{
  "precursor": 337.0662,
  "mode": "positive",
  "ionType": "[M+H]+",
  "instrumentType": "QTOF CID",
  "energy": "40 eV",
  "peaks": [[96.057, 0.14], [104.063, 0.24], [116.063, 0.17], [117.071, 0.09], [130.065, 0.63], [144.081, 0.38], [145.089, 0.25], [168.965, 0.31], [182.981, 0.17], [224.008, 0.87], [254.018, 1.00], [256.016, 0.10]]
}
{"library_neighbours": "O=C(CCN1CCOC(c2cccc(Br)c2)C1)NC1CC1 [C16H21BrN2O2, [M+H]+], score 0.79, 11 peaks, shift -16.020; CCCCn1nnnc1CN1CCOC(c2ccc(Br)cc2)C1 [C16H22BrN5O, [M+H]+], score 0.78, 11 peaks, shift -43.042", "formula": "C14H17BrN4O", "groups": "tertiary amine, benzene ring, morpholine, aryl bromide", "smiles": "Cn1nncc1CN1CCOC(c2ccccc2Br)C1", "name": "2-(2-bromophenyl)-4-[(1-methyl-1H-1,2,3-triazol-5-yl)methyl]morpholine"}
